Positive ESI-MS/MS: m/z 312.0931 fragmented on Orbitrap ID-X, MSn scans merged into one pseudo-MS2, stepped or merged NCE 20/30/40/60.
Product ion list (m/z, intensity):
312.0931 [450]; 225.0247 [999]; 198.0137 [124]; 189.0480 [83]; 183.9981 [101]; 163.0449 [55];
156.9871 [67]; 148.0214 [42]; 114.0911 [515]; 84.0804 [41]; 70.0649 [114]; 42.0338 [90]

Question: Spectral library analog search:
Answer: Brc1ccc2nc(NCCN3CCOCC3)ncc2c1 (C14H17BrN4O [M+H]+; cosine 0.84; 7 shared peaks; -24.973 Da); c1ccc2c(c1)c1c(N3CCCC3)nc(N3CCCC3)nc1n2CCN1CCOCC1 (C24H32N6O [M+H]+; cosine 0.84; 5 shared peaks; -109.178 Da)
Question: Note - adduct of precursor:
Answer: [M+H]+
Question: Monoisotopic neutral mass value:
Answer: 311.0859
Question: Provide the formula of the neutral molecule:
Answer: C14H18ClN3OS
Question: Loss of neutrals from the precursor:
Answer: C4H9NO (morpholine) to 225.0247
Question: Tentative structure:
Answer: Cc1cc(Cl)cc2sc(NCCN3CCOCC3)nc12
